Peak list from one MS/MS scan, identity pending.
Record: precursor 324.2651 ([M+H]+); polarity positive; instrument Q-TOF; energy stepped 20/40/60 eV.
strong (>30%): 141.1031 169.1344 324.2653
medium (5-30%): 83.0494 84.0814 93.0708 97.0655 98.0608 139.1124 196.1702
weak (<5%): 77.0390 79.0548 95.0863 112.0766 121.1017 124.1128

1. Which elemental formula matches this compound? C18H33N3O2
2. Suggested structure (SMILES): CC1(C)C(NCCCN2CCCC(C(N)=O)C2)C2CCCOC21
